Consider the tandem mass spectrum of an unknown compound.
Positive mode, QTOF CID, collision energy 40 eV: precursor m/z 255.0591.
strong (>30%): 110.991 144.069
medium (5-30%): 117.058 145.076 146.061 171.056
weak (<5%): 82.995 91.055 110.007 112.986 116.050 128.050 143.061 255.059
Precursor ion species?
[M+H]+
Neutral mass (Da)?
254.0514
Fragment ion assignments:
171.056 C10H7N2O+; 144.069 C9H8N2+; 110.991 C5H3OS+
Give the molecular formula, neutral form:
C14H10N2OS
Resolved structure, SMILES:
O=C(Nc1cccc2ncccc12)c1cccs1
